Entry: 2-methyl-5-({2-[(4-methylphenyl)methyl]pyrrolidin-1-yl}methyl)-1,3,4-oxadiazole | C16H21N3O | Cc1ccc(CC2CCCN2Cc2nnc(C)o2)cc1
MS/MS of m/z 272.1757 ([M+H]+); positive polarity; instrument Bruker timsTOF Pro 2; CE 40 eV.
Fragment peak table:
70.0655, 34 (C4H8N+) / 79.0550, 3 (C6H7+) / 82.0652, 6 (C5H8N+) / 83.0726, 2 (C5H9N+) / 91.0544, 3 (C7H7+) / 105.0703, 100 (C8H9+) / 117.0692, 2 (C9H9+) / 119.0858, 13 (C9H11+) / 129.0697, 3 (C10H9+) / 131.0850, 4 (C10H11+) / 143.0856, 7 (C11H11+) / 145.1012, 11 (C11H13+) / 159.1164, 3 (C12H15+) / 171.1177, 2 (C13H15+) / 188.1441, 76 (C13H18N+)
